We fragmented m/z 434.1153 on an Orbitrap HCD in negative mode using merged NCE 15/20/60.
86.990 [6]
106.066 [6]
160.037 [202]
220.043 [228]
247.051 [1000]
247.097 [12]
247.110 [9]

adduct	[M-H]-
neutral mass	435.1228
formula	C21H20F3N3O2S
precursor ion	C21H19F3N3O2S-
fragments	220.043 C11H10NO2S-
smiles	CCN1C(=O)C(CC(=O)Nc2cccc(C)c2)SC1=Nc1cccc(C(F)(F)F)c1
